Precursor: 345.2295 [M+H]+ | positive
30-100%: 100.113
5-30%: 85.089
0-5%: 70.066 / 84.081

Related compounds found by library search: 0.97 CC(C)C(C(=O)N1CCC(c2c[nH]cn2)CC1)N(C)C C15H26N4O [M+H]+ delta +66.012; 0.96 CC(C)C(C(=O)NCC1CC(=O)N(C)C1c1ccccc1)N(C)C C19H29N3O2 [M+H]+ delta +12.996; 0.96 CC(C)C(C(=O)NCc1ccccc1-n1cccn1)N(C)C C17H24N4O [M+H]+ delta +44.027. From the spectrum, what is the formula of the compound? C19H28N4O2. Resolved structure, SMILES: CC(C)C(C(=O)N1CCC(n2c(=O)[nH]c3ccccc32)CC1)N(C)C. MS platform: Bruker timsTOF Pro 2. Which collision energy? 40 eV. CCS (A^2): 181.2.
